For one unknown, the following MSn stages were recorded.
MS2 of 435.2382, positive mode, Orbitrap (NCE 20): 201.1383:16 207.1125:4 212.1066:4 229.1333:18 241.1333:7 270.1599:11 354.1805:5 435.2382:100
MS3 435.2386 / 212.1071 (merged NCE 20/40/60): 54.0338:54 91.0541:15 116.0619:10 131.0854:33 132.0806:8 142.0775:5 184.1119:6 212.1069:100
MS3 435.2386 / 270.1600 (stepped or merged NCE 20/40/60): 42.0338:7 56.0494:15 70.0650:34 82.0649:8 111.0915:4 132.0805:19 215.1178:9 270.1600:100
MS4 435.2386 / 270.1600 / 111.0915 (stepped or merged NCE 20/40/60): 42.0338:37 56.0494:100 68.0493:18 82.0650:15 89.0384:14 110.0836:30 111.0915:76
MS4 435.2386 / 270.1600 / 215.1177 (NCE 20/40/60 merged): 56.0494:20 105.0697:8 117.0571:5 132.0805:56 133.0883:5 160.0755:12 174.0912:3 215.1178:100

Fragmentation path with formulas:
C25H31N4O3+, minus C11H17N3O2 gives C14H14NO+
C25H31N4O3+, minus C9H11NO2 gives C16H20N3O+, minus C10H9NO gives C6H11N2+
C25H31N4O3+, minus C9H11NO2 gives C16H20N3O+, minus C3H5N gives C13H15N2O+
In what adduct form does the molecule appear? [M+H]+
Anyone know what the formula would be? C25H30N4O3
Predicted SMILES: COc1cccc(CNC(=O)CN2CCC3(CC2)N=C(c2ccc(C)c(C)c2)C(=O)N3)c1
